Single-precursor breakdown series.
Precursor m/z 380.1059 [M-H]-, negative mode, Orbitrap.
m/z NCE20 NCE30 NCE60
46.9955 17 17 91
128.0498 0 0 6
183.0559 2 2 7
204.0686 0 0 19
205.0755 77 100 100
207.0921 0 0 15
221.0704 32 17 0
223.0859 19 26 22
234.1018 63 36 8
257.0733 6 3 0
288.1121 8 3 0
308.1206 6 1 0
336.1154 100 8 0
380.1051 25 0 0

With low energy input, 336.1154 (C19H18N3OS-) is the prominent product ion; with high energy input, 205.0755 (C14H9N2-) is.
Formula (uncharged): C20H19N3O3S
Please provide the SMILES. CSCCC(NC(=O)c1cc(-c2ccccn2)nc2ccccc12)C(=O)O
